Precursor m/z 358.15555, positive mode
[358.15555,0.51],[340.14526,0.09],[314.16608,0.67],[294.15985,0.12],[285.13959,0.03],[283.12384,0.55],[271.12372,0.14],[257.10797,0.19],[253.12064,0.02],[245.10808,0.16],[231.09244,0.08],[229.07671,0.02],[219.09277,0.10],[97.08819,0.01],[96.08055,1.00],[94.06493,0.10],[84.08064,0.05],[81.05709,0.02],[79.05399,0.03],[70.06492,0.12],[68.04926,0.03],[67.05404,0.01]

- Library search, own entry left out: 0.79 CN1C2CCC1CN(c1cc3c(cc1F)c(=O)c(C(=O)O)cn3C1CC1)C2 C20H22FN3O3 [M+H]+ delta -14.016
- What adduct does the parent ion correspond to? [M+H]+
- From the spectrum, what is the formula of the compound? C19H20FN3O3
- What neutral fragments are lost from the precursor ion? CO2 (carbon dioxide) to 314.16608
- Annotation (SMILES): CN1CC2CC1CN2c1cc2c(cc1F)c(=O)c(C(=O)O)cn2C1CC1
- Which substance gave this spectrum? Danofloxacin
- MS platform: Orbitrap ID-X
- Collision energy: NCE 30
